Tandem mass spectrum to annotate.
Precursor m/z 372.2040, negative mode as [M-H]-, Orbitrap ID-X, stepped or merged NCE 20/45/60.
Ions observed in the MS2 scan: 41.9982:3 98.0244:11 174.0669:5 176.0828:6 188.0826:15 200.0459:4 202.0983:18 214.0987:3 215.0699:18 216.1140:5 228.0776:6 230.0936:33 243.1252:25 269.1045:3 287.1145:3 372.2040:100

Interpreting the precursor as [M-H]- gives M = 372.2040 + 1.0073, i.e. 373.2113 Da.
The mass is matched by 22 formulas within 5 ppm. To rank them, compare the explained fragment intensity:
C19H27N5O3 -0.3 ppm, 100%
C10H29FN9O3P -0.6 ppm, 73%
C11H31N7O5S +1.4 ppm, 63%
C13H28N9O2P +2.5 ppm, 55%
Going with C19H27N5O3 here - most fragments fit it, -0.3 ppm off, RDBE 9.
Peak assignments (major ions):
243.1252 C13H15N4O-, loss of C6H11NO2
230.0936 C12H12N3O2-, loss of C7H14N2O
215.0699 C11H9N3O2-, loss of C8H17N2O
202.0983 C11H12N3O-, loss of C8H14N2O2
188.0826 C10H10N3O-, loss of C9H16N2O2
176.0828 C9H10N3O-, loss of C10H16N2O2
98.0244 C4H4NO2-, loss of C15H22N4O
Product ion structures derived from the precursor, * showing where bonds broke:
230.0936 *C(=O)CCc1c(C)c2c(C)nn(C)c2[nH]c1=O
202.0983 *CCc1c(C)c2c(C)nn(C)c2[nH]c1=O
188.0826 *Cc1c(C)c2c(C)nn(C)c2[nH]c1=O
176.0828 *c1c(C)c2c(C)nn(C)c2[nH]c1=O
Result: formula C19H27N5O3, SMILES Cc1nn(C)c2[nH]c(=O)c(CCC(=O)NCC(=O)N3CCCCC3)c(C)c12
